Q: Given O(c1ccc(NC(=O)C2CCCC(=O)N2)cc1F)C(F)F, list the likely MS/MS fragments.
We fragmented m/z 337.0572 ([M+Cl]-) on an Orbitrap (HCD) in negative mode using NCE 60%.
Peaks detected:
INTENSE: m/z 125.028, 152.015, 156.026 [C10H3FN-], 176.032 [C10H4F2N-]
MODERATE: m/z 41.998 [CNO-], 96.045 [C5H6NO-], 136.020
